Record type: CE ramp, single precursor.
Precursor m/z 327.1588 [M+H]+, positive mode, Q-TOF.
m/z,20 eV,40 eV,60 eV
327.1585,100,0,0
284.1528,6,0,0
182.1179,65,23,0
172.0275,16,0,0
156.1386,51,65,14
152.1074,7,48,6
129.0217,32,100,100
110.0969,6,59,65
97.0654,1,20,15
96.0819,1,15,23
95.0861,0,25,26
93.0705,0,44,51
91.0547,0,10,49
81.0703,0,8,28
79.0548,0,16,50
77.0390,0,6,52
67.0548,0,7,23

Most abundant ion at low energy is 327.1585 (C15H24ClN4O2+); at high energy it is 129.0217 (C5H6ClN2+).
FRAGMENTS	182.1179 C10H16NO2+; 172.0275 C6H7ClN3O+; 156.1386 C9H18NO+; 152.1074 C9H14NO+; 129.0217 C5H6ClN2+; 110.0969 C7H12N+; 97.0654 C6H9O+; 96.0819 C6H10N+
FORMULA	C15H23ClN4O2
SMILES	Cn1cc(Cl)c(CNC(=O)N2CCCC3(CCOCC3)C2)n1
